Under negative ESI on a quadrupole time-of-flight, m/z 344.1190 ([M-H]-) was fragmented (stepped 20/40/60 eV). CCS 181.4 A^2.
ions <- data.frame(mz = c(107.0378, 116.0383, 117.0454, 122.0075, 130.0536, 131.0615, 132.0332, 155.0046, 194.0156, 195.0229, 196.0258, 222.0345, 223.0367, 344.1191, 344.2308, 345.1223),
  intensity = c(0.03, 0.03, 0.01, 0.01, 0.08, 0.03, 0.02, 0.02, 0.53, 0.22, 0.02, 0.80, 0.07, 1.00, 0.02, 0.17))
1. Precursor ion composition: C16H18N5O2S-
2. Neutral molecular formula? C16H19N5O2S
3. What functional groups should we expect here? tertiary amine; sulfonamide; benzene ring; pyrazole
4. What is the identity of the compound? 3-{[3-(3,5-dimethyl-1H-pyrazol-1-yl)azetidin-1-yl]methyl}-2H-1lambda6,2,4-benzothiadiazine-1,1-dione
5. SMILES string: c1ccc2c(c1)S(=O)(=O)NC(CN1CC(n3nc(C)cc3C)C1)=N2
